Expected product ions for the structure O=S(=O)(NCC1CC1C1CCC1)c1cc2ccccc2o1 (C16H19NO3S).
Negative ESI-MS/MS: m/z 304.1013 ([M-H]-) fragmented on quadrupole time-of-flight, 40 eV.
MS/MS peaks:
peak_list <- data.frame(mzs = c(63.962, 64.971, 106.041, 117.035, 119.049, 131.038),
  intensities = c(4, 11, 3, 86, 7, 100))
